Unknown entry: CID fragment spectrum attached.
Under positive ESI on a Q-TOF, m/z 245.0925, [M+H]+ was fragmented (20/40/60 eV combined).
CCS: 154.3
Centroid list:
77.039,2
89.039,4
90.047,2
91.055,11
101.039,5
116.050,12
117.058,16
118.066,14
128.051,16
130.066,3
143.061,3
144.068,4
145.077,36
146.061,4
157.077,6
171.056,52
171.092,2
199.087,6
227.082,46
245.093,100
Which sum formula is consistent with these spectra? C13H12N2O3
Connectivity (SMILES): O=C(O)CCC(=O)Nc1cnc2ccccc2c1
